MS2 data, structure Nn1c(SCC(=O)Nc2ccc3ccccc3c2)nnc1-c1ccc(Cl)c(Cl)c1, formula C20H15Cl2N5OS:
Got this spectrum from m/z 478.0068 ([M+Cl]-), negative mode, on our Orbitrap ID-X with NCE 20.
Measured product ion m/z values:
abundant, 30-100%: m/z 298.956; 442.029 [C20H14Cl2N5OS-]
less abundant, 5-30%: m/z 162.982; 353.035
